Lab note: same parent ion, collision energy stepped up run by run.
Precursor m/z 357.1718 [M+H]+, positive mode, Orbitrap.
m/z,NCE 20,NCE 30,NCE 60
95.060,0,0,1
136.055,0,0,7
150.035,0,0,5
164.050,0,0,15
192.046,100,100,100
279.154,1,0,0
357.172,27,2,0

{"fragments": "192.046 C10H7FNO2+, 164.050 C9H7FNO+", "formula": "C19H21FN4O2", "smiles": "Cn1nccc1C1CCCN(C(=O)c2cc3c(cc2F)NC(=O)CC3)C1"}
